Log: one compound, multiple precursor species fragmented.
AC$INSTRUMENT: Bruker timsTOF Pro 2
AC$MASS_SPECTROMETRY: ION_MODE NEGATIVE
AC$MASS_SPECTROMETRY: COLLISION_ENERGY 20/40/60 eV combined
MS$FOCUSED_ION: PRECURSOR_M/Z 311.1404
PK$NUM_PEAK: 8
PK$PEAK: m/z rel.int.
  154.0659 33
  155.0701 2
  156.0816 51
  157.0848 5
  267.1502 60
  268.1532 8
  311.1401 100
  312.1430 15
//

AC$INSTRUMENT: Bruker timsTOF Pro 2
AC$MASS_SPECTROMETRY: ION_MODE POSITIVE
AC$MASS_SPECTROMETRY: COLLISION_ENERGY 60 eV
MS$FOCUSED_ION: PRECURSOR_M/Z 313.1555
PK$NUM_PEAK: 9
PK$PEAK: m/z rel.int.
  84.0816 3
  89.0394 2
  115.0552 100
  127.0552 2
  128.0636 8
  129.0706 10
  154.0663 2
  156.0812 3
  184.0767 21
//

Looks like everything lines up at 312.1477 from 311.1404 as [M-H]-; 312.1482 from 313.1555 as [M+H]+ neutral.
formula: C18H20N2O3
fragments: from the [M+H]+ precursor, 184.0767 C12H10NO+; 156.0812 C11H10N+
smiles: Cn1c(C(=O)N2CCC(C)(C(=O)O)C2)ccc1-c1ccccc1
